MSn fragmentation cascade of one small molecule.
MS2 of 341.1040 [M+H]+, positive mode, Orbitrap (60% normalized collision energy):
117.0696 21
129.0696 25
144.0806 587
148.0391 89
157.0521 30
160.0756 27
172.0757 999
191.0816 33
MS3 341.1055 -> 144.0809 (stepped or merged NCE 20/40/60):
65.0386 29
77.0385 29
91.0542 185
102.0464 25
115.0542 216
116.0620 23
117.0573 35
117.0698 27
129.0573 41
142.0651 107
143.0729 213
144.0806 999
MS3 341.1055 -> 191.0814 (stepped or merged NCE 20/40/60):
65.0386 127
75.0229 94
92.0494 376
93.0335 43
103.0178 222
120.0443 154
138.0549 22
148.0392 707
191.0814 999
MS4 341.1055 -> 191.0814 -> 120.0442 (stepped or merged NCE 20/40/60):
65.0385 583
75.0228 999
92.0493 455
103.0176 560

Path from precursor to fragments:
C19H18ClN2O2+ -(C9H8ClNO2)-> C10H10N+
Formula:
C19H17ClN2O2
Give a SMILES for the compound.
Cc1ccc2cc(CN(C)C(=O)c3cccc(Cl)c3)c(=O)[nH]c2c1
State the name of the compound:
3-chloro-N-[(2-hydroxy-7-methyl-3-quinolinyl)methyl]-N-methylbenzamide
